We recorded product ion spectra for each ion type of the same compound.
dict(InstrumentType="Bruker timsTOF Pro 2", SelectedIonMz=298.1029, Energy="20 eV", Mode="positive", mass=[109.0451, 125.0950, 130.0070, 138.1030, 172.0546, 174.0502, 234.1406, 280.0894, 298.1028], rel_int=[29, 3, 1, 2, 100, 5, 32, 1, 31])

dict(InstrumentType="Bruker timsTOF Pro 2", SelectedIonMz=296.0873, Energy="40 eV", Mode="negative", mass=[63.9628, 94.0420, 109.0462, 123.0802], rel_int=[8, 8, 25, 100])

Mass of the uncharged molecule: 297.0956 from 298.1029 as [M+H]+, 297.0946 from 296.0873 as [M-H]-.
1. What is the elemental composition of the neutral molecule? C13H16FN3O2S
2. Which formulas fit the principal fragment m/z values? from the [M-H]- precursor, 109.0462 C7H6F-; 63.9628 O2S-
3. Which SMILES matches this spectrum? CCCc1cc(NS(=O)(=O)Cc2cccc(F)c2)n[nH]1
4. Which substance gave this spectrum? 1-(3-fluorophenyl)-N-(5-propyl-1H-pyrazol-3-yl)methanesulfonamide
